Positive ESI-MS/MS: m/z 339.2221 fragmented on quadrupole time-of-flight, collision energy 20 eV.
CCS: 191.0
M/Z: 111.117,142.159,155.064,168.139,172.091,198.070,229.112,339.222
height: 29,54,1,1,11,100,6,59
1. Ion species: [M+H]+
2. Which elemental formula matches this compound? C17H30N4OS
3. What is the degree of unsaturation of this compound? 5
4. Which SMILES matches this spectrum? CC(C1CCCCC1)N(C)C(=O)NCc1nnc(C(C)(C)C)s1
